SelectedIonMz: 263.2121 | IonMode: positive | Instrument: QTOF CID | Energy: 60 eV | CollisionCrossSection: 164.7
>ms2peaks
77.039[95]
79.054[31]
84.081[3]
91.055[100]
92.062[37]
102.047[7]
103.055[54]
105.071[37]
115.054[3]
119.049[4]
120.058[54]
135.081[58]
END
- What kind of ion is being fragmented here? [M+H]+
- Candidate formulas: C16H26N2O (+1.2 ppm), C15H31ClO (-5.8 ppm), C9H23FN8 (+7.1 ppm); 5 CHNOPSFCl formulas within 10 ppm
- So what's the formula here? C16H26N2O
- Key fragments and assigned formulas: 135.081 C9H11O+; 120.058 C8H8O+; 103.055 C8H7+; 91.055 C7H7+; 77.039 C6H5+
- Which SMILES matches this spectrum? COc1cc(CN2CCCCC2C(C)N)ccc1C
